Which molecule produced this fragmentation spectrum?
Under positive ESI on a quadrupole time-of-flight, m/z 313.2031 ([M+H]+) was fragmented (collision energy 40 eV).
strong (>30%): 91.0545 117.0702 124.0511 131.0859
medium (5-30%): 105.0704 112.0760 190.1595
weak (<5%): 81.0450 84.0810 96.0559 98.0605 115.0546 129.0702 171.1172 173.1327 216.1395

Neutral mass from [M+H]+: 313.2031 - 1.0073 = 312.1958 Da.
Considering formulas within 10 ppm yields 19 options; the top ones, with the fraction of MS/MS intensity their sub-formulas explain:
C15H25FN4O2 -1.1 ppm, 97%
C18H24N4O +2.6 ppm, 99%
C16H29N2O2P -2.7 ppm, 60%
C11H21FN10 +7.5 ppm, 60%
C15H28N4OS -8.2 ppm, 95%
Result: C18H24N4O explains the most MS/MS signal at +2.6 ppm, RDBE 9.
Fragment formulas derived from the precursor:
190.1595 C13H20N+, loss of C5H5N3O
131.0859 C10H11+, loss of C8H14N4O
129.0702 C10H9+, loss of C8H16N4O
124.0511 C5H6N3O+, loss of C13H19N
117.0702 C9H9+, loss of C9H16N4O
112.0760 C6H10NO+, loss of C12H15N3
105.0704 C8H9+, loss of C10H16N4O
91.0545 C7H7+, loss of C11H18N4O; benzyl/tropylium
81.0450 C4H5N2+, loss of C14H20N2O
Bond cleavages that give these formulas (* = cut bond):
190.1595 *N1CCCCC1CCc1ccccc1
131.0859 *CC(*)CCc1ccccc1
129.0702 *CC(*)CCc1ccccc1
124.0511 *C(=O)Nc1cnn(C)c1
Structure: Cn1cc(NC(=O)N2CCCCC2CCc2ccccc2)cn1 (C18H24N4O).
